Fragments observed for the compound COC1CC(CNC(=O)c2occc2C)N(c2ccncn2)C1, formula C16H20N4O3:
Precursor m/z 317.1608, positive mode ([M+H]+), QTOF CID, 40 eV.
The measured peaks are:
82.0656: 9 [C5H8N+]; 108.0566: 10 [C5H6N3+]; 109.0292: 100 [C6H5O2+]; 120.0564: 26 [C6H6N3+]; 137.0592: 15 [C8H9O2+]; 152.0828: 25 [C7H10N3O+]; 160.0879: 98 [C9H10N3+]; 192.1140: 48 [C10H14N3O+]
